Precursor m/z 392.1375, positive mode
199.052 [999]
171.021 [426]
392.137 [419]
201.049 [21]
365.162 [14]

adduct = [M+H]+
formula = C19H22ClN3O4
fragments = 199.052 C10H12ClO2+; 171.021 C8H8ClO2+
smiles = CCOc1c(Cl)cc(CNC(=O)c2ncoc2C2C3CNC2C3)cc1OC
instrument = Bruker timsTOF Pro 2
collision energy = 20 eV
ccs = 182.0
